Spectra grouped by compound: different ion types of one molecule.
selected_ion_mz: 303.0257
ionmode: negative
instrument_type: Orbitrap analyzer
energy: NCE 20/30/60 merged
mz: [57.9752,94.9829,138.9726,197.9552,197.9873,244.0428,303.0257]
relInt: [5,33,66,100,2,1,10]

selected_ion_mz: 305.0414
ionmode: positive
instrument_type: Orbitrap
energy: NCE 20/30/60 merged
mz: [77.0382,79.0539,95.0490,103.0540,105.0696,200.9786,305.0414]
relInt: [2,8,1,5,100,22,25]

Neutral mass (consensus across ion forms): 304.0330 from 303.0257 as [M-H]-, 304.0341 from 305.0414 as [M+H]+
1. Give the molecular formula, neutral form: C14H12N2O2S2
2. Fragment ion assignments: from the [M-H]- precursor, 197.9552 C6H2N2O2S2-
3. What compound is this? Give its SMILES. Cc1ccc(CSc2nc3[nH]c(O)cc(=O)c3s2)cc1
